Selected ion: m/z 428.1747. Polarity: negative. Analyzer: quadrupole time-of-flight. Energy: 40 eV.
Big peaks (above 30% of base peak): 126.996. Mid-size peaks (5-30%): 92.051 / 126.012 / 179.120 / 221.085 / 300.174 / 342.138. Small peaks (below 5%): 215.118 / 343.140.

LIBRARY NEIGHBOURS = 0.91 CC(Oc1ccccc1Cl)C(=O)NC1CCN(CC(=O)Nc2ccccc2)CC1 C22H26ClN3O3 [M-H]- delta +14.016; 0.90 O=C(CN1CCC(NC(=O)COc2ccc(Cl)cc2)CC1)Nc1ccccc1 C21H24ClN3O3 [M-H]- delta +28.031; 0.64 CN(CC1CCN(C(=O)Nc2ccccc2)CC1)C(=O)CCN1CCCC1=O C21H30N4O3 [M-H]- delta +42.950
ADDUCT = [M-H]-
CANDIDATE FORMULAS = C23H28ClN3O3 (+0.1 ppm), C11H28ClF4N9S (+1.6 ppm), C20H30Cl2FN5 (-9.9 ppm); 131 CHNOPSFCl formulas within 10 ppm
FORMULA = C23H28ClN3O3
PRECURSOR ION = C23H27ClN3O3-
FRAGMENTS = 342.138 C19H21ClN3O-, 221.085 C12H14ClN2-, 126.996 C6H4ClO-, 92.051 C6H6N-
RDBE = 11
SMILES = CC(C)(Oc1ccc(Cl)cc1)C(=O)NC1CCN(CC(=O)Nc2ccccc2)CC1
